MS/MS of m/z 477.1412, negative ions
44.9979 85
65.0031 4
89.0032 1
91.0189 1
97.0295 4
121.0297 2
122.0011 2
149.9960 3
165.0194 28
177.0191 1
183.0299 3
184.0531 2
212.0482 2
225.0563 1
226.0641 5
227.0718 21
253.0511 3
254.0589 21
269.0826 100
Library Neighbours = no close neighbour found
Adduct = [M+HCOO]-
Formula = C22H24O9
Groups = ketone, alcohol, methoxy, glycoside, benzene ring
Smiles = COc1cc(OC2OC(CO)C(O)C(O)C2O)cc2c1C(=O)CC(c1ccccc1)O2
Name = 5-MethoxyPinocembroside
Instrument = Orbitrap ID-X
Collision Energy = 60% (normalized)
